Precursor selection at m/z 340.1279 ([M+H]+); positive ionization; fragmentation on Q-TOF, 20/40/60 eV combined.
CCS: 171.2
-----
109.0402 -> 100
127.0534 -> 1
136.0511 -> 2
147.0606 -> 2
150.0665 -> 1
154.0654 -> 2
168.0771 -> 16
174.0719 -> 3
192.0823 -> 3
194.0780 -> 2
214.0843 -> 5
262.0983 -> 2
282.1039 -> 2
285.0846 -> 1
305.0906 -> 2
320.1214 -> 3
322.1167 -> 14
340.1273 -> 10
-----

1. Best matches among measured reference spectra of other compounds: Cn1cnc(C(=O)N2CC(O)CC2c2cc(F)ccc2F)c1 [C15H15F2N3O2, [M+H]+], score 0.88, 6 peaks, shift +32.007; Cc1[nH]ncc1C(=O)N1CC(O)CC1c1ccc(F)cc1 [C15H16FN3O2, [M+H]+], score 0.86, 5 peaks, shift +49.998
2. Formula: C16H16F3N3O2
3. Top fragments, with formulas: 322.1167 C16H15F3N3O+; 320.1214 C16H16F2N3O2+; 214.0843 C11H11F3N+; 192.0823 C11H11FNO+; 168.0771 C7H10N3O2+
4. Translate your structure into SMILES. Cc1cc(C(=O)N2CC(O)CC2c2ccccc2C(F)(F)F)[nH]n1
